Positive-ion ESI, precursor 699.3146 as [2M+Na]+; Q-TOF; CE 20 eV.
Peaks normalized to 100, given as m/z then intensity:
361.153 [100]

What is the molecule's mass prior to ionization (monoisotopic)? 338.1630
What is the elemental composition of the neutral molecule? C20H22N2O3
